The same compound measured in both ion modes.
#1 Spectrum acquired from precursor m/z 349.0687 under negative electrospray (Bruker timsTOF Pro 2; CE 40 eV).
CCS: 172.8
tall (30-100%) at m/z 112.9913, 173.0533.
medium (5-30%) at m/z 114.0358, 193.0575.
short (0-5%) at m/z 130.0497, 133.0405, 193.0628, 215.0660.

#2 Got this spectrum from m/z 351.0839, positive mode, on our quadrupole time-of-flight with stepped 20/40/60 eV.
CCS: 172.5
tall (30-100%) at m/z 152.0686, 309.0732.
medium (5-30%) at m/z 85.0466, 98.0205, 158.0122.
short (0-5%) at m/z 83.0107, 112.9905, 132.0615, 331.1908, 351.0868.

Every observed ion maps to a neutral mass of 350.0760 from 349.0687 as [M-H]-; 350.0766 from 351.0839 as [M+H]+.
- Anyone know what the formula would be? C13H14ClF3N4O2
- Major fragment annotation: from the [M+H]+ precursor, 309.0732 C11H13ClF3N4O+; 152.0686 C6H9F3N+; 132.0615 C6H8F2N+; 112.9905 C4H2ClN2+; 98.0205 C2H3F3N+
- Write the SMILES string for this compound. CC(=O)N1CC(NC(=O)c2ncncc2Cl)CCC1C(F)(F)F
- Name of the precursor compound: N-[1-acetyl-6-(trifluoromethyl)piperidin-3-yl]-5-chloropyrimidine-4-carboxamide
